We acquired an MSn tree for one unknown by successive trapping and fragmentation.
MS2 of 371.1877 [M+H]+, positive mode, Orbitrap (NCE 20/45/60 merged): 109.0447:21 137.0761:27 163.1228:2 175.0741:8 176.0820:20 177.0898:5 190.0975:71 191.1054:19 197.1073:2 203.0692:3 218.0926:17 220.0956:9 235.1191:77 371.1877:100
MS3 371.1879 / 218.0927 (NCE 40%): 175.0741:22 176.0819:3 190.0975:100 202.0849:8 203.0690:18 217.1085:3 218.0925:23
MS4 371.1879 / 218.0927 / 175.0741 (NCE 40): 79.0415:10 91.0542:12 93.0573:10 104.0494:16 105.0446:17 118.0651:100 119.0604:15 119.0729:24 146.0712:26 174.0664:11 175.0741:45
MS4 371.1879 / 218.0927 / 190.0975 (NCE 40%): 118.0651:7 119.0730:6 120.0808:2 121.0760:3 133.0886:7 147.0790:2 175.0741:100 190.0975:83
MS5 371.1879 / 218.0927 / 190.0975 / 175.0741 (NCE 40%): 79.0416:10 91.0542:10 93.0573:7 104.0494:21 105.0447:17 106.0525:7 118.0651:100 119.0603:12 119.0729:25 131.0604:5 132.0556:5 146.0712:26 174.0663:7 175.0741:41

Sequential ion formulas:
C20H24FN4O2+, minus C9H12FN gives C11H12N3O2+, minus C2H3O gives C9H9N3O+
C20H24FN4O2+, minus C9H12FN gives C11H12N3O2+, minus CO gives C10H12N3O+, minus CH3 gives C9H9N3O+
Question: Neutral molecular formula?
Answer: C20H23FN4O2
Question: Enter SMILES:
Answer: Cc1nc2c(c(C)c1CC(=O)NC(C)(C)c1ccc(F)cc1)c(=O)[nH]n2C
